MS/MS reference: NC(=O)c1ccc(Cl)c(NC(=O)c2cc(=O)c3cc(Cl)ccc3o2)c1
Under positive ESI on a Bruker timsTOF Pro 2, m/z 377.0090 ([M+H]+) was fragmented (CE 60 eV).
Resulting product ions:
s [30-100%] at m/z 91.0179 98.9996 123.0000 154.9899 177.0574 206.0594 240.0218 241.0279 268.0169 269.0236 297.0195.
m [5-30%] at m/z 110.9993 150.0113 178.0651 251.0119 296.0117.
